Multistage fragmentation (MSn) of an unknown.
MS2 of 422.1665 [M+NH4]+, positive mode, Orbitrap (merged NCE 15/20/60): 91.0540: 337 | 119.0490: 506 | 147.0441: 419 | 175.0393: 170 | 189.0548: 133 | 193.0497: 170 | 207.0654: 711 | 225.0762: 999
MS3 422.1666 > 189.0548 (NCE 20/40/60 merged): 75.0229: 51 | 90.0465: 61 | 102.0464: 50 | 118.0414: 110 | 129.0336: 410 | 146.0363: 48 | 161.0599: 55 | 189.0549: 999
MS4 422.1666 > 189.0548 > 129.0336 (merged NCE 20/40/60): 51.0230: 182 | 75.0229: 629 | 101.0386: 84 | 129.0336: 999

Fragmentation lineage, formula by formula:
C17H28NO11+ -(C6H19NO8)-> C11H9O3+ -(C2H4O2)-> C9H5O+
Question: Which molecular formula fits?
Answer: C17H24O11
Question: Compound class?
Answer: Prenol lipids / Terpene glycosides
Question: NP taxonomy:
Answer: Terpenoids > Monoterpenoids
Question: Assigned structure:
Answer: COC(=O)C1=COC(OC2OC(CO)C(O)C(O)C2O)C2C1C=CC2(O)CO
Question: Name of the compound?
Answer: Gardenoside
